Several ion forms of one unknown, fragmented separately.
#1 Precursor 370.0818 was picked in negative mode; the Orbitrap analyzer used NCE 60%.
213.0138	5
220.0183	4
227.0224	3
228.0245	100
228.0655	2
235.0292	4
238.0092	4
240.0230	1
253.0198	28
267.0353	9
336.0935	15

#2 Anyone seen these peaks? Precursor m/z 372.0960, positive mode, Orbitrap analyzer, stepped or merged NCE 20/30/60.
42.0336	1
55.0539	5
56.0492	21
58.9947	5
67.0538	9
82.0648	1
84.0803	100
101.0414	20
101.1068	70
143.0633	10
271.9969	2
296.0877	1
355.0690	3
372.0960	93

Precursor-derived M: 371.0891 from 370.0818 as [M-H]-; 371.0887 from 372.0960 as [M+H]+.
1. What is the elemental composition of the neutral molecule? C14H15F6N3S
2. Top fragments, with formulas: from the [M-H]- precursor, 228.0245 C8H4F6N-; 213.0138 C8H3F6-
3. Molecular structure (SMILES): FC(F)(F)c1cc(NC(=S)NCC2CCCN2)cc(C(F)(F)F)c1
